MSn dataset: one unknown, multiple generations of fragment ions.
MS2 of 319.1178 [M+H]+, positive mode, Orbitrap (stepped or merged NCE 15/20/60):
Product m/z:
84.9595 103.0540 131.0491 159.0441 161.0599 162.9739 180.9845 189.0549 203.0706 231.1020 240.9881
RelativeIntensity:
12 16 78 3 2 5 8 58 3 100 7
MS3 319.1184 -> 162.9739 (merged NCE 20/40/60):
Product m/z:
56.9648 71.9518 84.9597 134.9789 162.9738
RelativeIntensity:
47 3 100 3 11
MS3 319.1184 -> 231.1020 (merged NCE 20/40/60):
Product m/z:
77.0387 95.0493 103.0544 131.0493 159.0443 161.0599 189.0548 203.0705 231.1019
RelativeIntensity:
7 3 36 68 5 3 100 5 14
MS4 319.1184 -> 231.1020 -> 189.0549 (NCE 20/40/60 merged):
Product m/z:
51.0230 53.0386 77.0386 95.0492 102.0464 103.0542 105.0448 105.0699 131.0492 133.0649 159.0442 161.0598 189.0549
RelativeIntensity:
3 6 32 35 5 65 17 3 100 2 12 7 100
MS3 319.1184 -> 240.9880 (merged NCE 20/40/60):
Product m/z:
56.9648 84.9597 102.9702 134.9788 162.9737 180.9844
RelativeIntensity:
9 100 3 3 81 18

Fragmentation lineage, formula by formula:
C17H19O6+ -(C3H4O3)-> C14H15O3+ -(C3H6)-> C11H9O3+
1. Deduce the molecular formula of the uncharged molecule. C17H18O6
2. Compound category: Phenylpropanoids and polyketides > Coumarins and derivatives
3. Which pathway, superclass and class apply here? Shikimates and Phenylpropanoids > Coumarins
4. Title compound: Hainanmurpanin
5. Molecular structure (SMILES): COc1ccc2ccc(=O)oc2c1C(OC(C)=O)C(=O)C(C)C
